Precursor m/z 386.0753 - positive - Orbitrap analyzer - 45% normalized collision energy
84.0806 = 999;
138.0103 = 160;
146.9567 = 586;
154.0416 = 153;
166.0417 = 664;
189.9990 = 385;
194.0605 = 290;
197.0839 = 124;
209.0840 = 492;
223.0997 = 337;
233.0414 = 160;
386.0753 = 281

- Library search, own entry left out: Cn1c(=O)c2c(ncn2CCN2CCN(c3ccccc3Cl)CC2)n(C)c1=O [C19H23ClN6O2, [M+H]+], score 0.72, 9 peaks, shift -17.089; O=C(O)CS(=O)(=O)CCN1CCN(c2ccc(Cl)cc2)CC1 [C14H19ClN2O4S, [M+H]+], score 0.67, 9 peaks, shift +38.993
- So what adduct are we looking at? [M+H]+
- What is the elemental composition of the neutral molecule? C16H20ClN3O2S2
- Which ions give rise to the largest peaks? 233.0414 C8H13N2O2S2+; 223.0997 C12H16ClN2+; 209.0840 C11H14ClN2+; 189.9990 C6H8NO2S2+; 166.0417 C9H9ClN+; 146.9567 C4H3O2S2+; 138.0103 C7H5ClN+; 84.0806 C5H10N+
- What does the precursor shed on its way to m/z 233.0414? C8H8ClN
- Can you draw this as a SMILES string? O=S(=O)(NCCN1CCN(c2ccc(Cl)cc2)CC1)c1cccs1
